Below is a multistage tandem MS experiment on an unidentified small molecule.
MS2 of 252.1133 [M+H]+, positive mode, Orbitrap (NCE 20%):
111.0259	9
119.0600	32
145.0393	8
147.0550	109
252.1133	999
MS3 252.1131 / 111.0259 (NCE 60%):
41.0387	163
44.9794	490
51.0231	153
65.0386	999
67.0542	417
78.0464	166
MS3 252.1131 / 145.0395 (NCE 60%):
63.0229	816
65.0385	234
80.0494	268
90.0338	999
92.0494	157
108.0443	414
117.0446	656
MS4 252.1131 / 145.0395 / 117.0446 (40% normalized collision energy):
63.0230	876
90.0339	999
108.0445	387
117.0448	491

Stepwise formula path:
C15H14N3O+, minus C7H9N gives C8H5N2O+, minus CO gives C7H5N2+
formula: C15H13N3O
smiles: O=C(NCc1ccccc1)c1c[nH]c2ncccc12
